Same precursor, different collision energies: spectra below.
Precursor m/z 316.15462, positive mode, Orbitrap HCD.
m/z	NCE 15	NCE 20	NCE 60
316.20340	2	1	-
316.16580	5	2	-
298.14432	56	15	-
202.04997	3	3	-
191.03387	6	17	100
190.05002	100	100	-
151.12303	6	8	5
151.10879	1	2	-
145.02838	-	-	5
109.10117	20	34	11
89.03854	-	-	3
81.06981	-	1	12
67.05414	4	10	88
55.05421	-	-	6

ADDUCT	[M+H]+
FORMULA	C18H21NO4
SMILES	O=C(NCC1(O)CCCCCC1)c1cc2ccccc2oc1=O
